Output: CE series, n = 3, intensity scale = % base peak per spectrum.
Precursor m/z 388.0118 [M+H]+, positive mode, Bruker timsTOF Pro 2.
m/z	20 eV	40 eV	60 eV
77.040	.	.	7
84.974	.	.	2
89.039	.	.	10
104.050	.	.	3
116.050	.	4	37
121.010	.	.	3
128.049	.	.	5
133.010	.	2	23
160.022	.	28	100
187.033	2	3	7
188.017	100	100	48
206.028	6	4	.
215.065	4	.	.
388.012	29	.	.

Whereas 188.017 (C10H6NOS+) is the most intense fragment under gentle conditions, 160.022 (C9H6NS+) prevails under harsh ones.
1. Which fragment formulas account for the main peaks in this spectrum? 188.017 C10H6NOS+, 160.022 C9H6NS+
2. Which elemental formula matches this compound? C17H14BrN3OS
3. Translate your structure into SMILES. CCN(C(=O)c1csc(-c2ccccc2)n1)c1ccc(Br)cn1
